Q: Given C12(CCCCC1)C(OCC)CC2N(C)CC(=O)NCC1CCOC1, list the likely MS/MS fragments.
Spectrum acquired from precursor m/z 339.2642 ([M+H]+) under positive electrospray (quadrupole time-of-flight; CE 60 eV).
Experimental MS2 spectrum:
strong (>30%): 67.055 [C5H7+] 77.039 [C6H5+] 79.055 [C6H7+] 91.054 [C7H7+] 93.070 [C7H9+]
medium (5-30%): 81.070 [C6H9+] 95.086 [C7H11+] 121.101 [C9H13+]
CCS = 187.2
